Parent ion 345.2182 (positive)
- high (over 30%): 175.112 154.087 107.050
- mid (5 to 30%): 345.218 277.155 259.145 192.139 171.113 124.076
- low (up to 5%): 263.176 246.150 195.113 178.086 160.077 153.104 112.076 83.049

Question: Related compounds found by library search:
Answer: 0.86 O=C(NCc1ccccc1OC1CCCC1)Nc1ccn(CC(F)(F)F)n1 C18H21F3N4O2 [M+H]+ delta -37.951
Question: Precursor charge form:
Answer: [M+H]+
Question: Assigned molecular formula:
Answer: C20H28N2O3
Question: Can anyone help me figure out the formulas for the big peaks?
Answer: 277.155 C15H21N2O3+, 259.145 C15H19N2O2+, 192.139 C12H18NO+, 175.112 C12H15O+, 171.113 C8H15N2O2+, 154.087 C8H12NO2+, 124.076 C7H10NO+, 107.050 C7H7O+
Question: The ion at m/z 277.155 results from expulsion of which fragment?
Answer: C5H8
Question: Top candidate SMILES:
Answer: CC1CC1C(=O)NCCC(=O)NCc1ccccc1OC1CCCC1
Question: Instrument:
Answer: Bruker timsTOF Pro 2
Question: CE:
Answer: 20 eV
Question: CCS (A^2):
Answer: 192.9
